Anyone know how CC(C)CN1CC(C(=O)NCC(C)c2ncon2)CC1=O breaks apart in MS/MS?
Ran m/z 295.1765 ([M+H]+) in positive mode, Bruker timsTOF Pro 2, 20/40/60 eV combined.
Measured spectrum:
# HIGH (above 30% of base peak)
86.0974,295.1774,210.0882
# MID (5-30%)
252.1714,84.0453,182.0932,128.0825
